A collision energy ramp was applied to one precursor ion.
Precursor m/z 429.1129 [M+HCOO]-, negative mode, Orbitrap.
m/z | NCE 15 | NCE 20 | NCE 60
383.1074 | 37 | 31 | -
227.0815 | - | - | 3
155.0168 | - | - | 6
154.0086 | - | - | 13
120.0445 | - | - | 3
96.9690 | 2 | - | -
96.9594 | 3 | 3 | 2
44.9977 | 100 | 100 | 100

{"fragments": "383.1074 C20H19N2O4S-, 154.0086 C7H6O2S-", "formula": "C20H20N2O4S", "smiles": "Cc1ccc(S(=O)(=O)N(C)c2ccc(C(=O)NCc3ccco3)cc2)cc1"}
